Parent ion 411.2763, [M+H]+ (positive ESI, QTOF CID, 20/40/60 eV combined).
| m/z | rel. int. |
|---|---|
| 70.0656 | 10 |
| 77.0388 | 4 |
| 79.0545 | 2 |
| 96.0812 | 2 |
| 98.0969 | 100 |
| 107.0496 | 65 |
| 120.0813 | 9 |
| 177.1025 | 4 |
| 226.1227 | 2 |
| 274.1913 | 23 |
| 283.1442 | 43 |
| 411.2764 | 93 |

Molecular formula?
C24H34N4O2
Annotation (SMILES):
c1cccc(C(CN(C)C2CCN(C)CC2)NC(=O)N(C)Cc2cccc(O)c2)c1
